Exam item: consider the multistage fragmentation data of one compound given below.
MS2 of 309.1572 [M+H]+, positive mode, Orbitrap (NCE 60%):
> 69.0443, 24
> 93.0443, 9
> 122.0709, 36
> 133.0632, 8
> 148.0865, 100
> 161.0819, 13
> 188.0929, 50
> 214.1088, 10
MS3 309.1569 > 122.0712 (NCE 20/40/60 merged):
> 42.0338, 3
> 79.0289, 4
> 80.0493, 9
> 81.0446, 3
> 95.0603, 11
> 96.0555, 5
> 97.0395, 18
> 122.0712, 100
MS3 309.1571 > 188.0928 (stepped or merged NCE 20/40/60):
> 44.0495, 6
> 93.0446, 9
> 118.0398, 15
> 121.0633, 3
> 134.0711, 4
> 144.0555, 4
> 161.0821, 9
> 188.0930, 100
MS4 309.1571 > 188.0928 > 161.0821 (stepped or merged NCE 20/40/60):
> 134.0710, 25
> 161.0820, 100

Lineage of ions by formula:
C15H17N8+ -(C9H9N5)-> C6H8N3+
C15H17N8+ -(C6H7N3)-> C9H10N5+ -(CHN)-> C8H9N4+
formula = C15H16N8
smiles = c1cnc(N2CCN(c3cc(-n4ccnc4)ncn3)CC2)nc1
